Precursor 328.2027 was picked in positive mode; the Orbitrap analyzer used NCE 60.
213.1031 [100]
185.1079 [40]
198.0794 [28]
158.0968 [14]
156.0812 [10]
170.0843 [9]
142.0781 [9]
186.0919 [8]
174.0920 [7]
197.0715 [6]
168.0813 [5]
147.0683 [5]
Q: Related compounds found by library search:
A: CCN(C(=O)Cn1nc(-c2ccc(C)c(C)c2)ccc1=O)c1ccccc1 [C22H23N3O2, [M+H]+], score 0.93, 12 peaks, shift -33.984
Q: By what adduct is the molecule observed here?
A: [M+H]+
Q: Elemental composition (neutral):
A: C19H25N3O2
Q: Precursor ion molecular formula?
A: C19H26N3O2+
Q: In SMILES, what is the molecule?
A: Cc1ccc(-c2ccc(=O)n(CC(=O)NCCC(C)C)n2)cc1C
